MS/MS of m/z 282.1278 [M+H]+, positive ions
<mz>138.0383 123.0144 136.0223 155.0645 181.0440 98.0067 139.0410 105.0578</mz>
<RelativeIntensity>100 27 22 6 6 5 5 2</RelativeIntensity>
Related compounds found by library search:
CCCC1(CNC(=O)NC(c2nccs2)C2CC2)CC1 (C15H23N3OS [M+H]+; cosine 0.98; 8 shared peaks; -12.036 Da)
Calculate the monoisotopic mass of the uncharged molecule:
281.1198
Formula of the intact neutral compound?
C13H19N3O2S
Structure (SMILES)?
O=C(NCC1(CO)CC1)NC(c1nccs1)C1CC1
Which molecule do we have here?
1-[cyclopropyl(1,3-thiazol-2-yl)methyl]-3-{[1-(hydroxymethyl)cyclopropyl]methyl}urea
Instrument:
Bruker timsTOF Pro 2
Energy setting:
stepped 20/40/60 eV
Collision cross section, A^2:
164.5
